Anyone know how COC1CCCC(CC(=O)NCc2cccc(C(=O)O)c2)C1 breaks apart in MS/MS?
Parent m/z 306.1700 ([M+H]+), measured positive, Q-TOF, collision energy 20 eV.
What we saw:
# S (above 30% of base peak)
274.145, 155.108
# M (5-30%)
256.134, 95.086, 123.081, 135.046, 81.071, 97.102, 306.171
# W (below 5%)
152.071, 232.134
